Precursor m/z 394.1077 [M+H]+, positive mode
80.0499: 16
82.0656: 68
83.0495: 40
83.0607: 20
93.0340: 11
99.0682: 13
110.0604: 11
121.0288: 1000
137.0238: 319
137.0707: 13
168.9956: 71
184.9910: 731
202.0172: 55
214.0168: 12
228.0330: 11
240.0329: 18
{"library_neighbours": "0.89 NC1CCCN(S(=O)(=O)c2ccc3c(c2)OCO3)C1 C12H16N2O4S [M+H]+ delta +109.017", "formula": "C17H19N3O6S", "precursor_ion": "C17H20N3O6S+", "smiles": "O=S(=O)(NCC1CCC(c2nc(C3CC3)no2)O1)c1ccc2c(c1)OCO2", "name": "N-{[(2R,5S)-5-(3-cyclopropyl-1,2,4-oxadiazol-5-yl)oxolan-2-yl]methyl}-1,3-dioxaindane-5-sulfonamide", "instrument": "Bruker timsTOF Pro 2", "collision_energy": "40 eV", "ccs": "184.8"}
